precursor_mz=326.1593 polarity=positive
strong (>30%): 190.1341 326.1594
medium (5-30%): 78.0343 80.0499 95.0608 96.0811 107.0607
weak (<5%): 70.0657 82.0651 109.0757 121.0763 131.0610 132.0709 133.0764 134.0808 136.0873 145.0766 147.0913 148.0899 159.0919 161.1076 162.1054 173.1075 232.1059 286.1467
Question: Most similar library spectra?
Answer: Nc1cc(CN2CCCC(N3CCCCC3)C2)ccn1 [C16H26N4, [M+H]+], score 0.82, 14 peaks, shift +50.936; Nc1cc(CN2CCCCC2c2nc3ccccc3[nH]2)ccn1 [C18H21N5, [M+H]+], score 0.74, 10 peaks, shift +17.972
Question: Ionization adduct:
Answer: [M+H]+
Question: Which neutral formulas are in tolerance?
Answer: C14H25F2NO3S (-0.9 ppm), C12H19F4N5O (-1.7 ppm), C15H18F3N5 (+1.8 ppm), C9H23N7O4S (-3.7 ppm), C20H23NOS (+6.1 ppm); 29 CHNOPSFCl formulas within 10 ppm
Question: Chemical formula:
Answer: C15H18F3N5
Question: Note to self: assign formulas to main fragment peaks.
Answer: 190.1341 C11H16N3+; 107.0607 C6H7N2+; 80.0499 C5H6N+
Question: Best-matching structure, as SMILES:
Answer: Nc1cc(CN2CCCC(n3ccc(C(F)(F)F)n3)C2)ccn1
Question: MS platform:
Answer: Bruker timsTOF Pro 2
Question: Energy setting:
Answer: stepped 20/40/60 eV
Question: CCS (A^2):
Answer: 169.7
